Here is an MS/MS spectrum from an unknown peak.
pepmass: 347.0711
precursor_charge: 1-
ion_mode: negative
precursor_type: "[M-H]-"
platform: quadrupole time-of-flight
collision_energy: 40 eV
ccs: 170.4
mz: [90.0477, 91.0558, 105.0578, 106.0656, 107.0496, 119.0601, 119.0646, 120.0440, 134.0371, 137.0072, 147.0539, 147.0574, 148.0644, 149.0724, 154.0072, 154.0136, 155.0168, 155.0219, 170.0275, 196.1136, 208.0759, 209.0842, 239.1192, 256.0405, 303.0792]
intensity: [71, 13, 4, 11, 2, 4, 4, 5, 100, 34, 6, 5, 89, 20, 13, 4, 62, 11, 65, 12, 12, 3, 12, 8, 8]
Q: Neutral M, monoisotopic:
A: 348.0780
Q: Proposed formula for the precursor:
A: C16H15N2O5S-
Q: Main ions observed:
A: 148.0644 C8H8N2O-, 134.0371 C8H6O2-, 90.0477 C7H6-
Q: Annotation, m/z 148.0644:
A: C8H8N2O-
Q: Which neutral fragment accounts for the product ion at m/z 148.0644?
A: C8H7O4S
Q: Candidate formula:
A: C16H16N2O5S
Q: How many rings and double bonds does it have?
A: 10
Q: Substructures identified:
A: carboxylic acid; amide; aniline nitrogen; sulfonamide; benzene ring
Q: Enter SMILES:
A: Cc1cc(C(=O)O)ccc1S(=O)(=O)N(C)c1ccc(C(N)=O)cc1
